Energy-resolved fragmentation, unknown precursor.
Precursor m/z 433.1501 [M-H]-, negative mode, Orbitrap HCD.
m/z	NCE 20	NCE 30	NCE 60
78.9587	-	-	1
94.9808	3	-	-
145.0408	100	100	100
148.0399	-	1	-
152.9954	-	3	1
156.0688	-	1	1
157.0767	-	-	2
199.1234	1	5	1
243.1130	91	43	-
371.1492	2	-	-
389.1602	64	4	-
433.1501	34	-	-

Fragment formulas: 389.1602 C22H21N4O3-; 243.1130 C14H15N2O2-; 145.0408 C8H5N2O-
Chemical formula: C23H22N4O5
Chemical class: Organoheterocyclic compounds > Diazanaphthalenes > Benzodiazines
Which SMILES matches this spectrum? CC1(C)NC2N(C1=O)c1ccccc1C2(O)CC(C(=O)O)n1cnc2ccccc2c1=O
Compound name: Tryptoquivaline Q
